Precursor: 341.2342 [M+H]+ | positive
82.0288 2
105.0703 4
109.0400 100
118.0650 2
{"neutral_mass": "340.2263", "formula": "C20H28N4O", "smiles": "CN(Cc1ccccc1CNC(=O)c1cnn(C)c1)C1CCCCC1", "instrument": "Bruker timsTOF Pro 2", "collision_energy": "60 eV", "ccs": "185.7"}
